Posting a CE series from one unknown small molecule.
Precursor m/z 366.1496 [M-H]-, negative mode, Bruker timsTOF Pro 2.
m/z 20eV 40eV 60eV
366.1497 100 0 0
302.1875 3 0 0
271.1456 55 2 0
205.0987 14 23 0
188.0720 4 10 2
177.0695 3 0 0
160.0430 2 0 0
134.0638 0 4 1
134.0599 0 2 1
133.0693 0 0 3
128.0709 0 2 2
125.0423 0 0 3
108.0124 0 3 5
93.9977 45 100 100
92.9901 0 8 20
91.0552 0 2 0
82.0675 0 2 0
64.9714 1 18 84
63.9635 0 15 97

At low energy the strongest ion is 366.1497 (C17H24N3O4S-), but at high energy 93.9977 (CH4NO2S-) outgrows it.
1. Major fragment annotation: 271.1456 C16H19N2O2-; 205.0987 C11H13N2O2-; 93.9977 CH4NO2S-; 92.9901 CH3NO2S-; 64.9714 HO2S-; 63.9635 O2S-
2. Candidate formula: C17H25N3O4S
3. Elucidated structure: CNS(=O)(=O)CC1CCCN1C(=O)C(C)NC(=O)c1cccc(C)c1
4. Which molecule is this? 3-methyl-N-(1-{2-[(methylsulfamoyl)methyl]pyrrolidin-1-yl}-1-oxopropan-2-yl)benzamide
